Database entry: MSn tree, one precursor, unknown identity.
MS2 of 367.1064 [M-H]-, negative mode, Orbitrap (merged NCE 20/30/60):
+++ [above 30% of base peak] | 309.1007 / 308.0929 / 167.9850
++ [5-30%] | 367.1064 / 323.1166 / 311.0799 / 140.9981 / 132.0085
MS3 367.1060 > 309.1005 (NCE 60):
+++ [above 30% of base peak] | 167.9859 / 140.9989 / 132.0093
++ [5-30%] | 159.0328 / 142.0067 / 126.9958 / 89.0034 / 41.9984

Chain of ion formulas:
C17H20ClN2O5- -(C2H2O2)-> C15H18ClN2O3-
Best-fit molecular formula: C17H21ClN2O5
Tentative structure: CCC(=O)N1CCCCC1C(=O)Nc1ccc(OCC(=O)O)c(Cl)c1
